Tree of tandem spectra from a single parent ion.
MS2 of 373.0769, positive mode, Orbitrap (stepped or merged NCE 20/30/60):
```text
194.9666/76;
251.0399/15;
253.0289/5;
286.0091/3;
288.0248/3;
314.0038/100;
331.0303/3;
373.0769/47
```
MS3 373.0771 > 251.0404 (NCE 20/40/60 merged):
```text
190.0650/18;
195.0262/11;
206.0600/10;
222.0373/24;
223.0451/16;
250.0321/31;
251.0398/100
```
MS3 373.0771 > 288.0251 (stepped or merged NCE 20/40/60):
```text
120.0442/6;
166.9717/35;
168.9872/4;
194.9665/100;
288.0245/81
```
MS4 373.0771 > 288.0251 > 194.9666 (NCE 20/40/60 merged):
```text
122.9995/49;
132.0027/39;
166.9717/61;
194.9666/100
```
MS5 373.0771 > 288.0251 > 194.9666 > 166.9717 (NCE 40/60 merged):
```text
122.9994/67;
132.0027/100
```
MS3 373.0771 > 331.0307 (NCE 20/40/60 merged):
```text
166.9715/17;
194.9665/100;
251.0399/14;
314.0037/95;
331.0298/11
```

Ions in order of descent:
C19H18ClN2O2S+ -(C4H7NO)-> C15H11ClNOS+ -(C6H7N)-> C9H4ClOS+ -(CO)-> C8H4ClS+
C19H18ClN2O2S+ -(C3H6)-> C16H12ClN2O2S+
- PRECURSOR_TYPE: [M+H]+
- Which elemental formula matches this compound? C19H17ClN2O2S
- Structure, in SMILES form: CC(C)NC(=O)c1cccc(NC(=O)c2sc3ccccc3c2Cl)c1
